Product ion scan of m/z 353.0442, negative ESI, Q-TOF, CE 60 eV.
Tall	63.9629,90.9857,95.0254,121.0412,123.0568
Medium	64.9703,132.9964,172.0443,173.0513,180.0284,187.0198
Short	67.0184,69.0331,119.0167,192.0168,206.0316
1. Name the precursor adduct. [M-H]-
2. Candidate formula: C15H15FN2O3S2
3. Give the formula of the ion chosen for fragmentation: C15H14FN2O3S2-
4. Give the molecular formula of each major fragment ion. 90.9857 C2H3O2S-, 64.9703 HO2S-, 63.9629 O2S-
5. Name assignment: N-[4-(4-fluorophenyl)-5-methyl-1,3-thiazol-2-yl]-1,1-dioxo-1lambda6-thiolane-3-carboxamide
6. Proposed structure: Cc1sc(NC(=O)C2CCS(=O)(=O)C2)nc1-c1ccc(F)cc1
